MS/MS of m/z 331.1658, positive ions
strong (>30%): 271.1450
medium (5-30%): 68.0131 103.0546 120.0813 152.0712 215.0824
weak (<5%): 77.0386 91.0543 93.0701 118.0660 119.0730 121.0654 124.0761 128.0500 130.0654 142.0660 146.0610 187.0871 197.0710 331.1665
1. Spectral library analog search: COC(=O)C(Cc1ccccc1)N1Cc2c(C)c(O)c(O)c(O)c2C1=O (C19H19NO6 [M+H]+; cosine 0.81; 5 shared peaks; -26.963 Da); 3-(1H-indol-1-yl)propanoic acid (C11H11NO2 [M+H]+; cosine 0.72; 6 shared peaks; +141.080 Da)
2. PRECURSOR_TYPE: [M+H]+
3. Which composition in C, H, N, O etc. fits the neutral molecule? C18H22N2O4
4. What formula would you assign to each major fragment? 271.1450 C16H19N2O2+; 120.0813 C8H10N+; 68.0131 C3H2NO+
5. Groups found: ester; amide; methoxy; benzene ring
6. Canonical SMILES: CCC(C)c1cc(C(=O)NC(Cc2ccccc2)C(=O)OC)on1
7. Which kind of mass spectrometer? Bruker timsTOF Pro 2
8. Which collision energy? stepped 20/40/60 eV
9. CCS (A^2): 178.9
